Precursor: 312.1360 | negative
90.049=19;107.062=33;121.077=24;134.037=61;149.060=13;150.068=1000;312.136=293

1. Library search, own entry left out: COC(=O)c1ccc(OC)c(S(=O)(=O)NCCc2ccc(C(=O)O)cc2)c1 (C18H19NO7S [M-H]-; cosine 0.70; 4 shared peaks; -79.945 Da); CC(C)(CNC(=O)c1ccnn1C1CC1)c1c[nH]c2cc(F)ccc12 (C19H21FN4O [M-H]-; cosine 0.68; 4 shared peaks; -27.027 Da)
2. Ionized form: [M-H]-
3. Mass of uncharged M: 313.1426
4. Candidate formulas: C17H19N3O3 (+2.0 ppm), C14H26ClF2NS (-3.1 ppm), C12H17F2N7O (-9.5 ppm); 35 CHNOPSFCl formulas within 10 ppm
5. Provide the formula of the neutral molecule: C17H19N3O3
6. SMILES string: COC(=O)c1cccc(CCNC(=O)c2n[nH]c3c2CCC3)c1
7. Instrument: Bruker timsTOF Pro 2
8. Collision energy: stepped 20/40/60 eV
9. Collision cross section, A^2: 178.0
